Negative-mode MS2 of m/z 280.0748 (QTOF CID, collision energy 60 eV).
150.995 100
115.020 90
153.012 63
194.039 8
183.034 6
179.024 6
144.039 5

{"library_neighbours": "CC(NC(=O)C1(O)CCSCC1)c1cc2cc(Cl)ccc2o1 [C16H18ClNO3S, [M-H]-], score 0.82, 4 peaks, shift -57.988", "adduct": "[M-H]-", "formula": "C14H16ClNO3", "precursor_ion": "C14H15ClNO3-", "rdbe": "7", "smiles": "CC(NC(=O)C(C)(C)O)c1cc2cc(Cl)ccc2o1"}
